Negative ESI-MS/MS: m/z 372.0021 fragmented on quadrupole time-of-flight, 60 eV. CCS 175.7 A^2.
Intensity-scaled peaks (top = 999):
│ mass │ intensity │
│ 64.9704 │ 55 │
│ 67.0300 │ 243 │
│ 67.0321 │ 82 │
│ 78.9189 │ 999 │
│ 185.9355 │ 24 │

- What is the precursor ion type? [M-H]-
- Product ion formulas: 78.9189 Br-; 67.0300 C3H3N2-; 64.9704 HO2S-
- What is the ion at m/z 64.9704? HO2S-
- Characteristic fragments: 78.9189 = bromide
- Write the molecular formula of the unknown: C13H16BrN3O3S
- Hydrogen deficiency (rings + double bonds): 7
- What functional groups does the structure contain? methoxy, sulfonamide, benzene ring, imidazole, aryl bromide
- Propose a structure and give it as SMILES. COc1ccc(Br)cc1S(=O)(=O)NCCCn1ccnc1
- Name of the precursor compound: 5-bromo-N-[3-(1H-imidazol-1-yl)propyl]-2-methoxybenzene-1-sulfonamide
